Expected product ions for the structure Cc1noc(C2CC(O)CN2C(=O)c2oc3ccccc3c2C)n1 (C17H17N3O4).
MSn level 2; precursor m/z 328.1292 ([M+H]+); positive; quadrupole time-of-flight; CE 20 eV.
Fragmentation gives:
(159.045 100)
(196.072 9)
(244.097 56)
(328.130 19)
Collision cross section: 175.3
